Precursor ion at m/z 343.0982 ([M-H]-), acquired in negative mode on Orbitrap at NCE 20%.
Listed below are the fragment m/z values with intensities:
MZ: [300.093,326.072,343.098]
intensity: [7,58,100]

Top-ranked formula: C15H16N6O2S
Suggested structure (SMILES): CCn1nc(C)cc1C(=O)Nc1nc(-c2c[nH]c(C(N)=O)c2)cs1
